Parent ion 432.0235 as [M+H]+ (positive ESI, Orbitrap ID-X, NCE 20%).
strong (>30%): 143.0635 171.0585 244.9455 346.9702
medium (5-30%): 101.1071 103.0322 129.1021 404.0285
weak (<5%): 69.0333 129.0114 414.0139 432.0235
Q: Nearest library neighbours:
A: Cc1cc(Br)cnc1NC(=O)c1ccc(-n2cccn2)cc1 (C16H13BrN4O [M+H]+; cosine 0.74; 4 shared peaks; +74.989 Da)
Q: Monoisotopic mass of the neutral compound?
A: 431.0164
Q: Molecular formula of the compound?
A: C15H18IN3O2S
Q: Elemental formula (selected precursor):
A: C15H19IN3O2S+
Q: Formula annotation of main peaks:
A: 244.9455 C8H6IO+; 171.0585 C7H11N2OS+; 143.0635 C6H11N2S+
Q: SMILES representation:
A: CCC1C(=O)NCCN1C(=S)NC(=O)c1ccc(C)c(I)c1
Q: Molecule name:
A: N-(2-ethyl-3-oxopiperazine-1-carbonothioyl)-3-iodo-4-methylbenzamide
